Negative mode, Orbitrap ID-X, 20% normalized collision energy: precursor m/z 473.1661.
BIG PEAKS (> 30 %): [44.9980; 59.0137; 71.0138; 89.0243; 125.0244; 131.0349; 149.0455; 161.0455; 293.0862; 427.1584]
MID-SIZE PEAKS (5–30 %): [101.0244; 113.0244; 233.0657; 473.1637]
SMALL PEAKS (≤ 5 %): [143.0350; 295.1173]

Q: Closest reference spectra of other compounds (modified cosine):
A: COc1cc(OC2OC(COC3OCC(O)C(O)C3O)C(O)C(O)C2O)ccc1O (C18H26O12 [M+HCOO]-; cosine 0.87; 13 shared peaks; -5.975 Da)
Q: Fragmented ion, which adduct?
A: [M+HCOO]-
Q: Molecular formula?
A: C20H28O10
Q: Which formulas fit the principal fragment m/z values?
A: 161.0455 C6H9O5-; 89.0243 C3H5O3-; 44.9980 CHO2-
Q: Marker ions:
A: 113.0244 = hexuronic-acid or hexose ring fragment; 59.0137 = acetate or sugar cross-ring ion
Q: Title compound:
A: Rosarin
Q: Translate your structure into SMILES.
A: C1(O)C(COC2OC(CO)C(O)C2O)OC(OCC=Cc2ccccc2)C(O)C1O
Q: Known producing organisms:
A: Rhodiola rosea, Rhodiola sachalinensis and 3 more
